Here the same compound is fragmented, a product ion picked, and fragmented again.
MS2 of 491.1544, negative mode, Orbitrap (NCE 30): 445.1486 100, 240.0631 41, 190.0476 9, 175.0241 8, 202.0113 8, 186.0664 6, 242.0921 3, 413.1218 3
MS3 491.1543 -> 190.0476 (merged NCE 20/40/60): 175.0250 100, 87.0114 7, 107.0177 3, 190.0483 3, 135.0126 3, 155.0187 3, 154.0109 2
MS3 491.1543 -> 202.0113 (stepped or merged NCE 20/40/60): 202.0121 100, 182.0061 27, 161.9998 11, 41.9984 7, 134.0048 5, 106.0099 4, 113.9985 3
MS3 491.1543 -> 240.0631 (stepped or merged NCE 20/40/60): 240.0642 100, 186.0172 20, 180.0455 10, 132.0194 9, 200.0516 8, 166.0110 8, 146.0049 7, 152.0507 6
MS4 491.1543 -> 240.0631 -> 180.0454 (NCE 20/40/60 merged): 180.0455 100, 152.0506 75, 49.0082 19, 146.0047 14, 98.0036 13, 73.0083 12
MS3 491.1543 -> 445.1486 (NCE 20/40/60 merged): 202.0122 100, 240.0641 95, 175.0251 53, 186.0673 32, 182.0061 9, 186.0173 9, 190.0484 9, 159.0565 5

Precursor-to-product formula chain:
C23H22F3N4O5- -(C12H16FN3O5)-> C11H6F2N-
C23H22F3N4O5- -(CH2O2)-> C22H20F3N4O3-
ADDUCT: [M+HCOO]-
FORMULA: C22H21F3N4O3
SMILES: COc1ccc(C(F)(F)F)cc1NC(=O)C1CCCN(c2ccc(-c3ccco3)nn2)C1
